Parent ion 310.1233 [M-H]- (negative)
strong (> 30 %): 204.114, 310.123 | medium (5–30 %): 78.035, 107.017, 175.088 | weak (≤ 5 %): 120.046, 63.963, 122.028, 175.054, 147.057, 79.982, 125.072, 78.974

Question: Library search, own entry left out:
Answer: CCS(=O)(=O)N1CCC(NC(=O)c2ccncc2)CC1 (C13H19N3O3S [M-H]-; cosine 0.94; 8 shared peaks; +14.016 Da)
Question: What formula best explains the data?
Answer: C14H21N3O3S
Question: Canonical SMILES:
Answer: CCCS(=O)(=O)N1CCC(NC(=O)c2ccncc2)CC1
Question: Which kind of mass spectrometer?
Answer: Bruker timsTOF Pro 2
Question: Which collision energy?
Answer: 20/40/60 eV combined
Question: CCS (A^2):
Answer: 175.1
